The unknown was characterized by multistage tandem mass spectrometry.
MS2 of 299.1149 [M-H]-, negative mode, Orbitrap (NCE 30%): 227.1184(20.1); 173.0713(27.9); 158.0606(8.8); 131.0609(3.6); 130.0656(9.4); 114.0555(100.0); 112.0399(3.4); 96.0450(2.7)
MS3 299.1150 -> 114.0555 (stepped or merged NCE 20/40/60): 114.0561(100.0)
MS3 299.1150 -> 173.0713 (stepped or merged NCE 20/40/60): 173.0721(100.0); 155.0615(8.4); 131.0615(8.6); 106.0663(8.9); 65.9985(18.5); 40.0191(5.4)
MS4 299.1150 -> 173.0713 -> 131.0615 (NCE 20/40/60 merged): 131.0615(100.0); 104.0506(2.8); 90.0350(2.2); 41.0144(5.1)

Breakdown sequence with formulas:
C15H15N4O3- -(C10H7N3O)-> C5H8NO2-
{"formula": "C15H16N4O3", "smiles": "Cc1cccc(-n2cc(C(=O)N3CCC(C(=O)O)C3)nn2)c1"}
